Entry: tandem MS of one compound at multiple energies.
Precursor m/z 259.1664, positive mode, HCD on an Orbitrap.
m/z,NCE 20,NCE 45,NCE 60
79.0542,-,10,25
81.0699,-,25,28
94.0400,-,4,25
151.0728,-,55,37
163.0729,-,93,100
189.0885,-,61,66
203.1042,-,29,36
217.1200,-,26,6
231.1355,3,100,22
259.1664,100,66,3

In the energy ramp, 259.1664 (C13H19N6+) starts as the base peak and 163.0729 (C6H7N6+) ends as it.
Ionized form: [M+H]+
Which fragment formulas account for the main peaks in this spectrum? 231.1355 C11H15N6+, 217.1200 C10H13N6+, 203.1042 C9H11N6+, 189.0885 C8H9N6+, 163.0729 C6H7N6+, 94.0400 C4H4N3+, 81.0699 C6H9+, 79.0542 C6H7+
Empirical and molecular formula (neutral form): C13H18N6
Deduced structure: CCn1c(-c2ccn[nH]2)nnc1N1CC2CCC2C1
